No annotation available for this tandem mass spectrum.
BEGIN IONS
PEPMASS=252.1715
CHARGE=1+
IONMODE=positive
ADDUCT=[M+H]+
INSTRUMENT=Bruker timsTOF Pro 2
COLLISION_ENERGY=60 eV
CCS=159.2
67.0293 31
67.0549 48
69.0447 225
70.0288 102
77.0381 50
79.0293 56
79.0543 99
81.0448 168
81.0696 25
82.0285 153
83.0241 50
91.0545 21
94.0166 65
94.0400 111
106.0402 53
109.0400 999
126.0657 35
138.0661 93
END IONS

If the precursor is [M+H]+, then M = 252.1715 - 1.0073 = 251.1642 Da.
Exam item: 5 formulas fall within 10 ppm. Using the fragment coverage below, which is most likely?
C11H26NO3P -3.2 ppm, 68%
C13H21N3O2 +3.4 ppm, 100%
C12H26ClNO2 -3.9 ppm, 58%
C8H22ClN7 +6.8 ppm, 49%
Anyone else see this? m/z 69.0447 fits C3H5N2+ from C13H21N3O2 but nothing from C11H26NO3P.
With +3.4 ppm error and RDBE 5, C13H21N3O2 fits the fragments better than the alternatives.
Key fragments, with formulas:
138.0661 C6H8N3O+, loss of C7H14O
109.0400 C5H5N2O+, loss of C8H17NO
94.0400 C4H4N3+, loss of C9H18O2
94.0166 C4H2N2O+, loss of C9H20NO
81.0448 C4H5N2+, loss of C9H17NO2
79.0543 C6H7+, loss of C7H15N3O2
69.0447 C3H5N2+, loss of C10H17NO2
Matched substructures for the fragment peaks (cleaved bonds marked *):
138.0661 *CNc1nccc(OC)n1
109.0400 *c1nccc(OC)n1
94.0400 *Nc1nccc(*)n1
94.0166 *Oc1ccnc(*)n1
Compound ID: 4-methoxy-N-{[(2R,3R)-2-(propan-2-yl)oxolan-3-yl]methyl}pyrimidin-2-amine; molecular formula C13H21N3O2; SMILES COc1ccnc(NCC2CCOC2C(C)C)n1
